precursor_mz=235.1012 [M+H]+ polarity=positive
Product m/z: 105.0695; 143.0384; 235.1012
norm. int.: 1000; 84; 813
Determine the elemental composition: C11H14N4S. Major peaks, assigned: 143.0384 C4H7N4S+; 105.0695 C8H9+. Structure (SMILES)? N(Cc1cccc(C)c1)c1nc(SC)n[nH]1. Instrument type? Orbitrap ID-X. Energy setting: NCE 20%.
